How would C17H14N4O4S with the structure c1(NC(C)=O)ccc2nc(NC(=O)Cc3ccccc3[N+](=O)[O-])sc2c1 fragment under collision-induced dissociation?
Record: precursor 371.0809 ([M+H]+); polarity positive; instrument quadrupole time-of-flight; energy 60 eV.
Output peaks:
208.055 47
167.033 37
166.044 100
165.036 39
149.018 8
139.033 12
138.025 9
136.040 17
133.064 38
124.022 14
80.050 7
78.047 60
CCS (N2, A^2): 189.0
